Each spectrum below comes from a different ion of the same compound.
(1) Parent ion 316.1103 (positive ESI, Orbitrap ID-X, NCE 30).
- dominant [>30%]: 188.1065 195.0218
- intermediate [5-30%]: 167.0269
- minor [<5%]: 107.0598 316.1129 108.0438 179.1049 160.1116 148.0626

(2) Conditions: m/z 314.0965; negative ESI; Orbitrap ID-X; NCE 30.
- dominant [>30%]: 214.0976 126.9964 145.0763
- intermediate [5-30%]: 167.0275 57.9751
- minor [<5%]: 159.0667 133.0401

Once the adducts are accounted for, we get 315.1030 from 316.1103 as [M+H]+; 315.1038 from 314.0965 as [M-H]-.
formula: C16H17N3O2S
fragments: from the [M-H]- precursor, 167.0275 C7H7N2OS-; 126.9964 C4H3N2OS-
smiles: Cc1cccc(C)c1NC(=O)CC1CSc2nccc(=O)n21
